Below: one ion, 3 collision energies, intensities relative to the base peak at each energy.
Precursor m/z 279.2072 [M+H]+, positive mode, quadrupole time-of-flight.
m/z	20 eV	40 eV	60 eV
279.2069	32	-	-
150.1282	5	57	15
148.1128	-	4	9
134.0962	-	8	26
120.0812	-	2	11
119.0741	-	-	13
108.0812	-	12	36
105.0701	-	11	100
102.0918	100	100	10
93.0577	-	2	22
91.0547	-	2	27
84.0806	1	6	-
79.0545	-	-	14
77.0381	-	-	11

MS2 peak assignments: 150.1282 C10H16N+; 134.0962 C9H12N+; 120.0812 C8H10N+; 119.0741 C8H9N+; 108.0812 C7H10N+; 102.0918 C5H12NO+; 93.0577 C6H7N+; 91.0547 C7H7+
Predicted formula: C16H26N2O2
Report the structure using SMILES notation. CCC(CO)NCC(=O)Nc1c(C)cccc1C(C)C
What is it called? 2-[(1-hydroxybutan-2-yl)amino]-N-[2-methyl-6-(propan-2-yl)phenyl]acetamide
